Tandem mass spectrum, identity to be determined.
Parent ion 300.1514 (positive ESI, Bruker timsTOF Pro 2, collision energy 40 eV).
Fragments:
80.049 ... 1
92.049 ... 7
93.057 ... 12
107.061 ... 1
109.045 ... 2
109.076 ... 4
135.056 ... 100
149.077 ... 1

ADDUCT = [M+H]+
FORMULA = C17H18FN3O
SMILES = O=C(NCc1cccnc1)NC1CC(c2cccc(F)c2)C1
